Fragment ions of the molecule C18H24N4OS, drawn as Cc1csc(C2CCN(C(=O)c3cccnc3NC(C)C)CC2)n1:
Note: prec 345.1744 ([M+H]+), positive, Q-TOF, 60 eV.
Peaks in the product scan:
{"peaks": [[78.0341, 3], [91.0548, 2], [93.0454, 33], [103.0295, 5], [104.0498, 8], [117.0577, 2], [118.0657, 4], [121.0404, 24], [123.0558, 9], [144.0686, 4], [145.0768, 100], [163.0872, 3], [166.0689, 4], [183.0959, 3]]}
CCS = 189.5
